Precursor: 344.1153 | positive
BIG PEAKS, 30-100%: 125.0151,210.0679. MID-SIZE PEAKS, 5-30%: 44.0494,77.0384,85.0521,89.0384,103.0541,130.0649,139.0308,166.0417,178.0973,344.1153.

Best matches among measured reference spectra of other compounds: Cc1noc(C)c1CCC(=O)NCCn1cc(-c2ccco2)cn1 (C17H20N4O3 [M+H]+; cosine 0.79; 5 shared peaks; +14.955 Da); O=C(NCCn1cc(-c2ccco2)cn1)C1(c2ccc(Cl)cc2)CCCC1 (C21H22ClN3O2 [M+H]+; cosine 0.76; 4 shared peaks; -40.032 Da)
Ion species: [M+H]+
Formula: C18H18ClN3O2
Deduce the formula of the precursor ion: C18H19ClN3O2+
2D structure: Clc1cccc(CCC(=O)NCCn2cc(-c3ccoc3)cn2)c1
MS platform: Orbitrap ID-X, MSn scans merged into one pseudo-MS2
CE: stepped or merged NCE 20/30/40/60
